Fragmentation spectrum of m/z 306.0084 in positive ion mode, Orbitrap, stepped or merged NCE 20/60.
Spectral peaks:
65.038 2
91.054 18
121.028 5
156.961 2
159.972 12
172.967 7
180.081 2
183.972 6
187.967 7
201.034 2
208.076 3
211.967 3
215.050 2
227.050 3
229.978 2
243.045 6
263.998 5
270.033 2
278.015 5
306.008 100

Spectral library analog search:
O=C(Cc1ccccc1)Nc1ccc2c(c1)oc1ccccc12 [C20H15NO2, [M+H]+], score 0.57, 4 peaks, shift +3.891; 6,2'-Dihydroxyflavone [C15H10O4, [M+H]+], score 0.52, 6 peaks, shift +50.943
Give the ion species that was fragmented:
[M+H]+
Determine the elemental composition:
C15H9Cl2NO2
Label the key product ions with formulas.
278.015 C14H10Cl2NO+, 243.045 C14H10ClNO+, 159.972 C6H4Cl2N+
Structure, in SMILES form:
O=c1cc(Nc2cc(Cl)cc(Cl)c2)c2ccccc2o1
Known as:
4-(3,5-dichloroanilino)-2H-chromen-2-one
